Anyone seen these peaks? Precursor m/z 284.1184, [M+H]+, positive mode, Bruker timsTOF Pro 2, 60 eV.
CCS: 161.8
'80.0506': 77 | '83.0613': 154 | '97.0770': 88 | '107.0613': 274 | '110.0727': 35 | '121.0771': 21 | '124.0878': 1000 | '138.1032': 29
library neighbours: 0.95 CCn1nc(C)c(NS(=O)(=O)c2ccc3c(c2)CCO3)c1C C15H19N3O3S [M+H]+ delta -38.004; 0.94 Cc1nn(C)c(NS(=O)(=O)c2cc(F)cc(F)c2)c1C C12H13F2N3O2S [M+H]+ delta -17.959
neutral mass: 283.1103
formula: C11H17N5O2S
fragments: 124.0878 C6H10N3+, 110.0727 C5H8N3+, 107.0613 C6H7N2+, 97.0770 C5H9N2+, 83.0613 C4H7N2+, 80.0506 C5H6N+
smiles: CCn1nc(C)c(NS(=O)(=O)c2ccnn2C)c1C
